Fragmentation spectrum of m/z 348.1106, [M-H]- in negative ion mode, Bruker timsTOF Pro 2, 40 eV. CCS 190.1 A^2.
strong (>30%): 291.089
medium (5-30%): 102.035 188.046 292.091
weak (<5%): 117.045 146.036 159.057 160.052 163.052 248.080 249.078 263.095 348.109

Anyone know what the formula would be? C18H15N5O3
Can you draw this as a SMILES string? Cc1nnc(-c2ccc(C(=O)Nc3ncnc4oc(C)c(C)c34)cc2)o1
